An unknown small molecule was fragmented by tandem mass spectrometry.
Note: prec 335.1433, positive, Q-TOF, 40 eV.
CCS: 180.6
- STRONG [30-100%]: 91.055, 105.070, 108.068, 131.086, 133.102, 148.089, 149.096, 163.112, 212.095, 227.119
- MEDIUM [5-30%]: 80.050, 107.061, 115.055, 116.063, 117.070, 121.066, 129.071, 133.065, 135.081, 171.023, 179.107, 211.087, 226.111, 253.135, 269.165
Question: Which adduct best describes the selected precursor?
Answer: [M+H]+
Question: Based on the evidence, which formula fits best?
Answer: C17H22N2O3S
Question: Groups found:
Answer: methoxy, aniline nitrogen, sulfonamide, benzene ring, pyridine
Question: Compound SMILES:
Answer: COc1cc(C)c(S(=O)(=O)Nc2ncccc2C)cc1C(C)C
Question: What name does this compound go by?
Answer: 4-methoxy-2-methyl-N-(3-methylpyridin-2-yl)-5-(propan-2-yl)benzene-1-sulfonamide
